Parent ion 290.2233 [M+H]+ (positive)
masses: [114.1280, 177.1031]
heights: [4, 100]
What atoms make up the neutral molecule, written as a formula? C17H27N3O
Formula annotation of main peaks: 177.1031 C10H13N2O+, 114.1280 C7H16N+
Write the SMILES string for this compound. CC1CCN(C(=O)c2cc(C3CCCCC3)n[nH]2)C(C)C1
State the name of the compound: rac-(2R,4R)-1-(3-cyclohexyl-1H-pyrazole-5-carbonyl)-2,4-dimethylpiperidine
Which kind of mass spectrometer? Bruker timsTOF Pro 2
Energy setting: 40 eV
Collision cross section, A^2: 175.3
